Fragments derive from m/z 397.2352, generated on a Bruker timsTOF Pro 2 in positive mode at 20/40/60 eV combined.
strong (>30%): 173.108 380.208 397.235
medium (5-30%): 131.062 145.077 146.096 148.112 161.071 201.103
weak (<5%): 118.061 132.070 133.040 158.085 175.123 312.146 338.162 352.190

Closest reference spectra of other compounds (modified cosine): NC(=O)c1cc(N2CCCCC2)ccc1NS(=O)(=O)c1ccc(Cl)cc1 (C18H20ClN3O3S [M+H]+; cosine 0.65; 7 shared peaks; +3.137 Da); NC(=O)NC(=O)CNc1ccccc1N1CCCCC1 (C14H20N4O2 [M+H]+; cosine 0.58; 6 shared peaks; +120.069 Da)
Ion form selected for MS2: [M+H]+
Based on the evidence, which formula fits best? C21H28N6O2
Precursor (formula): C21H29N6O2+
Main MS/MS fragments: 380.208 C21H26N5O2+, 201.103 C12H13N2O+, 173.108 C11H13N2+, 146.096 C10H12N+, 131.062 C8H7N2+
Structural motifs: amide; pyridine; piperidine; pyrazole
Which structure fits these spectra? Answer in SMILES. n1ccc(C(=O)NCC2CCn3ncc(C(N)=O)c3C2)cc1N1CCCC(C)C1
